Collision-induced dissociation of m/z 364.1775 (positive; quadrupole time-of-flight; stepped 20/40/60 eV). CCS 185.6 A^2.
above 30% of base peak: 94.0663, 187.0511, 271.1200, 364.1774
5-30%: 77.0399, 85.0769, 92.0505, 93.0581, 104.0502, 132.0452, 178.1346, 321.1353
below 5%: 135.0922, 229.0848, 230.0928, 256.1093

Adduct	[M+H]+
Formula	C20H21N5O2
Smiles	O=C(c1nn(-c2ccccc2)cc1O)N1CCN(Cc2cccnc2)CC1
